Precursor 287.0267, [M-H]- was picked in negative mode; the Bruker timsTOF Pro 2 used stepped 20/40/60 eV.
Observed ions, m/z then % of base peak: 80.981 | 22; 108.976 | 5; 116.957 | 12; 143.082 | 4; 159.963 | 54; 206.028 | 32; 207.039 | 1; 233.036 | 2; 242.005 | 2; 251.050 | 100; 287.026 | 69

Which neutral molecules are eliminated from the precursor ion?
ClH (hydrogen chloride) to 251.050
Which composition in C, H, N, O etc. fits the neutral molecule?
C11H13ClN2O3S
Can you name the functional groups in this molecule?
amide, alcohol, piperidine, thiophene, aryl chloride
SMILES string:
NC(=O)C1(O)CCN(C(=O)c2ccc(Cl)s2)CC1
Name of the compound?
1-(5-chlorothiophene-2-carbonyl)-4-hydroxypiperidine-4-carboxamide
